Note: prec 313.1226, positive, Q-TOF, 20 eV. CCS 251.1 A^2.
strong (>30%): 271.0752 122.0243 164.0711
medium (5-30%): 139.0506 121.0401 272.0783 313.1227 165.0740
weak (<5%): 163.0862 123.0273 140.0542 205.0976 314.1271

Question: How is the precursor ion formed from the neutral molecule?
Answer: [M+H]+
Question: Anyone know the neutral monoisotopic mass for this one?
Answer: 312.1144
Question: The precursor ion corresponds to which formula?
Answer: C14H21N2O4S+
Question: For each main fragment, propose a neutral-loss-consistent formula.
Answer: 271.0752 C11H15N2O4S+, 164.0711 C9H10NO2+, 139.0506 C6H7N2O2+, 122.0243 C6H4NO2+, 121.0401 C6H5N2O+
Question: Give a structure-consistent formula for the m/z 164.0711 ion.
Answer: C9H10NO2+
Question: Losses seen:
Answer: C3H6 (propene) to 271.0752
Question: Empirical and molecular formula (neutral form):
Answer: C14H20N2O4S
Question: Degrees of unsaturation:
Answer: 6
Question: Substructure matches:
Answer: amide; pyridine
Question: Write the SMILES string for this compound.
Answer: CC(C)Oc1ncccc1C(=O)NC1(C)CCS(=O)(=O)C1
